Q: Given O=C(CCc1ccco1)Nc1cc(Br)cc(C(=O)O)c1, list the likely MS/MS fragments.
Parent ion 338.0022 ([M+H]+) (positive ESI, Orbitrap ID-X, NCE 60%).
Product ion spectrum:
tall [30-100%]: m/z 81.0331
medium [5-30%]: m/z 95.0486	67.0539	53.0383	137.0465
